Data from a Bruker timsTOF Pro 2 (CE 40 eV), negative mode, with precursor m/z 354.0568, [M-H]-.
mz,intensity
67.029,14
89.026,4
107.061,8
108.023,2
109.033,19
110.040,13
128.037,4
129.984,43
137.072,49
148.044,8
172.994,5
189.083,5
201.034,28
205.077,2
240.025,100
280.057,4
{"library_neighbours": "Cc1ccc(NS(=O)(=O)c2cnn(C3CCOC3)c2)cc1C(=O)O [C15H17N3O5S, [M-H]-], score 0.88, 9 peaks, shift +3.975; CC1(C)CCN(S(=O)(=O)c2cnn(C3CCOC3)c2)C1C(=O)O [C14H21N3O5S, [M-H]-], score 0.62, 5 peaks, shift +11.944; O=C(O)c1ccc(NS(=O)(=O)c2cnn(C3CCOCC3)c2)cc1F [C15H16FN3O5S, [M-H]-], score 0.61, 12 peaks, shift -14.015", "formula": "C14H14FN3O5S", "smiles": "O=C(O)c1cc(NS(=O)(=O)c2cnn(C3CCOC3)c2)ccc1F"}
